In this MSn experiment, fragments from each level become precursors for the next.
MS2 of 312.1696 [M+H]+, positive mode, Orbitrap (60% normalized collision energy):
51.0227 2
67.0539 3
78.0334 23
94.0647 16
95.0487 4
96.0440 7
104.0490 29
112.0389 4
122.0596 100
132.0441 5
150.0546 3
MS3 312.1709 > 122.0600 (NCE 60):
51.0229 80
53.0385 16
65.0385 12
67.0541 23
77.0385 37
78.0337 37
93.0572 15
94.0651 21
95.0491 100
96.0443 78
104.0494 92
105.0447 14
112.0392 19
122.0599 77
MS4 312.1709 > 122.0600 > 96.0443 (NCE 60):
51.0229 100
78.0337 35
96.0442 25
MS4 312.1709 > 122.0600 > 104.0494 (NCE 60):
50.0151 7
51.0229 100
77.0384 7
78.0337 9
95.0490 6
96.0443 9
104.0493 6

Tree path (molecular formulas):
C18H22N3O2+ -(C11H14N2O)-> C7H8NO+ -(C2H2)-> C5H6NO+
C18H22N3O2+ -(C11H14N2O)-> C7H8NO+ -(H2O)-> C7H6N+
Formula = C18H21N3O2
Smiles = CCOc1cccnc1C(=O)N1CCC(Cc2ccncc2)C1
